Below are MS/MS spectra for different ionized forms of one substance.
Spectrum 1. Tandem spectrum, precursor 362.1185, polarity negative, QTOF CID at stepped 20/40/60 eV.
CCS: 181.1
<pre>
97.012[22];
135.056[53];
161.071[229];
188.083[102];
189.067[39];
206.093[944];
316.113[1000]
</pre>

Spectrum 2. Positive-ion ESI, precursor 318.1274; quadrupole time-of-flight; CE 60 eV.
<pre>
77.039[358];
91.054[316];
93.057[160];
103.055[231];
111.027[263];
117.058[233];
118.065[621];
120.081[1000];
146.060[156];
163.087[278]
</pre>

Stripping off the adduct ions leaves 317.1203 from 362.1185 as [M+HCOO]-, 317.1201 from 318.1274 as [M+H]+.
Q: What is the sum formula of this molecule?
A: C16H19N3O2S
Q: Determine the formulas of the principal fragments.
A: from the [M+HCOO]- precursor, 316.113 C16H18N3O2S-; 206.093 C10H12N3O2-; 188.083 C10H10N3O-; 161.071 C9H9N2O-; 135.056 C7H7N2O-
Q: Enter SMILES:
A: CC(Nc1cccc(C(N)=O)c1)C(=O)NCCc1cccs1
